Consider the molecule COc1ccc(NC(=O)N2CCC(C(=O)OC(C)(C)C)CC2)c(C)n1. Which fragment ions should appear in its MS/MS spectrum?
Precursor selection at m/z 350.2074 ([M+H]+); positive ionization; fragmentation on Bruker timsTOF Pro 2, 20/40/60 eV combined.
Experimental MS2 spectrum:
105.046   42 [C6H5N2+], 121.041   22 [C6H5N2O+], 122.048   61 [C6H6N2O+], 130.087   73 [C6H12NO2+], 133.041   68 [C7H5N2O+], 150.043   235 [C7H6N2O2+], 165.067   1000 [C8H9N2O2+], 294.146   228 [C14H20N3O4+], 350.208   318 [C18H28N3O4+]
